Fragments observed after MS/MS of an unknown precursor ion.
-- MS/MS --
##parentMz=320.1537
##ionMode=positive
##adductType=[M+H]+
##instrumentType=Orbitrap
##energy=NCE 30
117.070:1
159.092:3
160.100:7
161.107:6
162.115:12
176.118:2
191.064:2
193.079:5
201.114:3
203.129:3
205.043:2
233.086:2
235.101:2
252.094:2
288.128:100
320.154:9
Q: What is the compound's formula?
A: C15H21N5OS
Q: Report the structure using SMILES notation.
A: COC(C)c1nsc(NCc2ccnc(N3CCCC3)c2)n1
